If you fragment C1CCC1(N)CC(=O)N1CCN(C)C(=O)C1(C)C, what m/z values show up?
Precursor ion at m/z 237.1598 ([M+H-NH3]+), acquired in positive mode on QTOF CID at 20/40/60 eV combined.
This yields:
m=84.0809;h=12, m=95.0488;h=6, m=126.0911;h=43, m=141.1024;h=100,
m=143.1186;h=13, m=152.1079;h=21, m=169.0982;h=4, m=237.1607;h=34
